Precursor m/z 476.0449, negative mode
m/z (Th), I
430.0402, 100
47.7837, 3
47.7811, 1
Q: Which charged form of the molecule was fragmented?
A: [M+HCOO]-
Q: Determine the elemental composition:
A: C17H19Cl2N3O4S
Q: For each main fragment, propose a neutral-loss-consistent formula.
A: 430.0402 C17H18Cl2N3O4S-
Q: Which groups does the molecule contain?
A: alcohol, sulfonamide, benzene ring, aryl chloride
Q: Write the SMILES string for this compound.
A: O=S(=O)(NC1CCC(CO)CC1)c1ccc(-n2ncc(Cl)c(Cl)c2=O)cc1
Q: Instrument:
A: Orbitrap ID-X
Q: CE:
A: 20% (normalized)
